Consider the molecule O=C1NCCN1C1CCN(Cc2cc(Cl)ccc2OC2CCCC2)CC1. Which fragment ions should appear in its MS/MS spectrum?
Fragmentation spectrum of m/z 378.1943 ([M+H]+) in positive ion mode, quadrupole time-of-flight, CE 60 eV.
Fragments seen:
over 30%: 141.011 [C7H6ClO+]
5 to 30%: 113.016 [C6H6Cl+] / 77.040 [C6H5+]
